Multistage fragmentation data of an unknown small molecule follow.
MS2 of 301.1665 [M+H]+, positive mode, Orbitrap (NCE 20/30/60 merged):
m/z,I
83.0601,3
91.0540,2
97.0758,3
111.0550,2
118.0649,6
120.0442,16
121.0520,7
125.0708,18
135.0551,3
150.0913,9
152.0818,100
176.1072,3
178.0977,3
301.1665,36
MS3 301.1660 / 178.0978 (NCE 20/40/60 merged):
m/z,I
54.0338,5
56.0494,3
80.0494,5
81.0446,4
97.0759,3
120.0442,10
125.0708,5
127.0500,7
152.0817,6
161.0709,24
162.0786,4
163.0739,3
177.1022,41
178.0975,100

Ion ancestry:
C16H21N4O2+, minus C7H9NO gives C9H12N3O+
Which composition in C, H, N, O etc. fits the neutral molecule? C16H20N4O2
Output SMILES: COc1ccccc1N1CCN(c2nccn(C)c2=O)CC1
